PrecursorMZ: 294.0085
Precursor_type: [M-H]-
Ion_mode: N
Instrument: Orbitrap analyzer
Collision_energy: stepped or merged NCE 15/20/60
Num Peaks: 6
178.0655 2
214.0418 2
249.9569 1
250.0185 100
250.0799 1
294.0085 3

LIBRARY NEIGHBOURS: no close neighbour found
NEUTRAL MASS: 295.0167
FORMULA: C14H11Cl2NO2
CLASS: Benzenoids > Benzene and substituted derivatives > Halobenzenes
NAME: diclofenac
SMILES: c1(Cl)cccc(Cl)c1Nc1ccccc1CC(=O)O
